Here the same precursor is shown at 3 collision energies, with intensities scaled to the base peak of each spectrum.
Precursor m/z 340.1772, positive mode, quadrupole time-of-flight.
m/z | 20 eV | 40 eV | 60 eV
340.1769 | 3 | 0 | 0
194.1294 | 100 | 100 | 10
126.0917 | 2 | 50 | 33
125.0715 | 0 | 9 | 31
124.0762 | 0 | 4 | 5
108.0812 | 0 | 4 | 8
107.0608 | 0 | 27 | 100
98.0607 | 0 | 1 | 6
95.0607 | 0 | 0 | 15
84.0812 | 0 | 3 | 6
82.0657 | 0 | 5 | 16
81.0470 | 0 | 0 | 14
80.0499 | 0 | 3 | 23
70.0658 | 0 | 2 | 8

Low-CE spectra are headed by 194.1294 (C10H16N3O+); high-CE spectra are headed by 107.0608 (C6H7N2+).
1. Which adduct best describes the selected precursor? [M+H]+
2. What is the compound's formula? C18H21N5O2
3. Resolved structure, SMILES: n1(CC2CN(C(C)c3nc(-c4ccccc4)no3)CCO2)cccn1
